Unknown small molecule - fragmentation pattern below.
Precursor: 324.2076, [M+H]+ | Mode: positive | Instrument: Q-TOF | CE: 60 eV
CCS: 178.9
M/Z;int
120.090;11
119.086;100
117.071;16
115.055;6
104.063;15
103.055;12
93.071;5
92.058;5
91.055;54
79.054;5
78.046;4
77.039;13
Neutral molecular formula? C20H25N3O. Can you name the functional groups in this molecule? amide; tertiary amine; benzene ring; pyridine. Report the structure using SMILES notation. Cc1ccc(CN2CCCN(C(=O)c3ccncc3)CC2)c(C)c1.
